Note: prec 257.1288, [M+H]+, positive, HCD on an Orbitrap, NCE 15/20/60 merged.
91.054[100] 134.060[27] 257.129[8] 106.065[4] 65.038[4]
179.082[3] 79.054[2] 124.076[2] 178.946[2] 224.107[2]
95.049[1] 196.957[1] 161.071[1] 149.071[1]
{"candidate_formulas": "C6H18FN6O2P (+0.9 ppm), C15H16N2O2 (+1.4 ppm), C9H22Cl2N4 (-2.5 ppm), C12H17FN2O3 (-3.1 ppm); 10 CHNOPSFCl formulas within 5 ppm", "formula": "C15H16N2O2", "precursor_ion": "C15H17N2O2+", "fragments": "134.060 C8H8NO+; 106.065 C7H8N+; 91.054 C7H7+", "rdbe": "9", "name": "TH34", "smiles": "Cc1ccc(C(=O)NO)cc1NCc1ccccc1"}
